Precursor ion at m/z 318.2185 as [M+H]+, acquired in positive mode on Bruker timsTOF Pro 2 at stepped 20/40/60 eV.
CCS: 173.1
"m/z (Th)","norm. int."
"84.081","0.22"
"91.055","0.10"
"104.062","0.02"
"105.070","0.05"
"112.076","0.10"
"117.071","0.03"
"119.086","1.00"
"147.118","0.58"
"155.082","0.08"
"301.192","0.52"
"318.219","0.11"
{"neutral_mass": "317.2103", "candidate_formulas": "C18H27N3O2 (+2.8 ppm), C11H24FN9O (+7.7 ppm), C15H31N3O2S (-7.8 ppm); 13 CHNOPSFCl formulas within 10 ppm", "formula": "C18H27N3O2", "fragments": "301.192 C18H25N2O2+, 155.082 C7H11N2O2+, 147.118 C11H15+, 119.086 C9H11+, 112.076 C6H10NO+, 105.070 C8H9+, 91.055 C7H7+, 84.081 C5H10N+", "groups": "amide, urea, benzene ring, piperidine", "smiles": "Cc1ccc(CC(C)NC(=O)C2CCCN(C(N)=O)C2)c(C)c1"}
